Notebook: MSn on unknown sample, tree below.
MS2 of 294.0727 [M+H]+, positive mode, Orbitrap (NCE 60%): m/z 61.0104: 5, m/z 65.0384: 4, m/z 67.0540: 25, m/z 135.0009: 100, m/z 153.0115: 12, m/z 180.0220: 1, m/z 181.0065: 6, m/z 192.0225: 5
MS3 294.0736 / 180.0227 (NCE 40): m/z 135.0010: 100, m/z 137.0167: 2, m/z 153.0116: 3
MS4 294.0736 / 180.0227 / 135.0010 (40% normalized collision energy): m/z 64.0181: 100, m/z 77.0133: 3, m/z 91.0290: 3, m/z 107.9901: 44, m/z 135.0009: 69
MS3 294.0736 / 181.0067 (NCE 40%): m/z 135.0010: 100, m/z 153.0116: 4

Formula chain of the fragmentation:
C13H16N3OS2+, minus C6H10S gives C7H6N3OS+, minus CH3NO gives C6H3N2S+
Q: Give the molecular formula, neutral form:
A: C13H15N3OS2
Q: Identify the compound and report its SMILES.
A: CSCC1CCCN1C(=O)c1ncnc2sccc12
